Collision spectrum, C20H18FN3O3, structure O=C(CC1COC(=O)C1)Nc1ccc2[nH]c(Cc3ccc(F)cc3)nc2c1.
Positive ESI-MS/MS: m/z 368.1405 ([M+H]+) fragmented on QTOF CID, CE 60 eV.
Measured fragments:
109.046:100[C7H6F+] 118.053:9[C7H6N2+] 119.061:8 145.065:20 146.072:57 170.073:6 172.051:16 213.083:30 225.083:8[C14H10FN2+] 226.090:6 240.094:77[C14H11FN3+] 242.109:19[C14H13FN3+] 254.110:7[C15H13FN3+] 268.089:7[C15H11FN3O+] 278.109:7[C17H13FN3+] 282.104:8[C16H13FN3O+]
